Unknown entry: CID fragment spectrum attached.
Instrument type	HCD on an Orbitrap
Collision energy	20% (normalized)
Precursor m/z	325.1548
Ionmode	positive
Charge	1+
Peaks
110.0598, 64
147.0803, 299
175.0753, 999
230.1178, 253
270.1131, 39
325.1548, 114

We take [M+H]+, so the intact neutral weighs 325.1548 - 1.0073 = 324.1475 Da.
5 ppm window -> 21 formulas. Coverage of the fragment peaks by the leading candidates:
C19H20N2O3 +0.4 ppm, 100%
C9H18F2N8O3 +1.6 ppm, 100%
C12H20N8OS -1.7 ppm, 100%
C14H21ClN6O +3.0 ppm, 98%
C16H21FN2O4 -3.1 ppm, 100%
Candidate C19H20N2O3 preferred (+0.4 ppm, RDBE 11); candidates such as C9H18F2N8O3 achieve the same coverage only with more heteroatom kinds.
Major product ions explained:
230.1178 C14H16NO2+, loss of C5H5NO
175.0753 C11H11O2+, loss of C8H10N2O
147.0803 C10H11O+, loss of C9H10N2O2
110.0598 C6H8NO+, loss of C13H13NO2
Interpreted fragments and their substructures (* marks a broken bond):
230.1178 *C1CN(C(=O)C2(c3ccccc3OC)CC2)C1
175.0753 *C(=O)C1(c2ccccc2OC)CC1
147.0803 *C1(c2ccccc2OC)CC1
Note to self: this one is c1cnccc1OC1CN(C(=O)C2(c3ccccc3OC)CC2)C1, C19H20N2O3.
